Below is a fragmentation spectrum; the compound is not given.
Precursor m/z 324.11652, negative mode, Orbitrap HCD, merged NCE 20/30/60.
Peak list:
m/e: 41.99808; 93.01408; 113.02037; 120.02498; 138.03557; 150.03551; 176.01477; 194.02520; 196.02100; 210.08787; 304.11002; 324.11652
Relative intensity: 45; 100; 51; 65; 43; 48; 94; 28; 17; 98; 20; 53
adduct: [M-H]-
fragments: 210.08787 C9H12N3O3-; 176.01477 C9H3FNO2-; 150.03551 C8H5FNO-; 138.03557 C7H5FNO-; 120.02498 C7H3FN-; 113.02037 C6H3F2-; 93.01408 C6H2F-; 41.99808 CNO-
formula: C15H17F2N3O3
rdbe: 8
smiles: CC1CN(C(=O)CNC(=O)c2ccc(F)cc2F)CC(=O)N1C
